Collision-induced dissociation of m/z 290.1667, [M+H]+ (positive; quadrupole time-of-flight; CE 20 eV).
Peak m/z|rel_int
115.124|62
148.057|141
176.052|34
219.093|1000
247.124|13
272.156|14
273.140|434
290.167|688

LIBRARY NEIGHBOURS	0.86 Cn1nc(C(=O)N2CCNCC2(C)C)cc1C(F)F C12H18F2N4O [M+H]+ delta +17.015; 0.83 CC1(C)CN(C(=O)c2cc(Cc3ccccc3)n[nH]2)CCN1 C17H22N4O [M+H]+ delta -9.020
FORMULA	C16H20FN3O
FRAGMENTS	273.140 C16H18FN2O+; 219.093 C12H12FN2O+; 176.052 C10H7FNO+; 148.057 C9H7FN+; 115.124 C6H15N2+
SMILES	CC1(C)CNCCN1C(=O)Cc1c[nH]c2cc(F)ccc12
